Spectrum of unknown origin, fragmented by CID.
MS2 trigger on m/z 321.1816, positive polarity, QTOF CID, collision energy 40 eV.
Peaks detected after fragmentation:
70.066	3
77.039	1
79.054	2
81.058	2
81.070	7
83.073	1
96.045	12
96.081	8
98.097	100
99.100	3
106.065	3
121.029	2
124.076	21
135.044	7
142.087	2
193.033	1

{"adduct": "[M+H]+", "neutral_mass": "320.1736", "precursor_ion": "C17H25N2O4+", "formula": "C17H24N2O4", "rdbe": "7", "name": "N-[2-(2,3-dihydro-1,4-benzodioxin-2-yl)ethyl]-3-hydroxy-3-methylpiperidine-1-carboxamide", "smiles": "CC1(O)CCCN(C(=O)NCCC2COc3ccccc3O2)C1"}
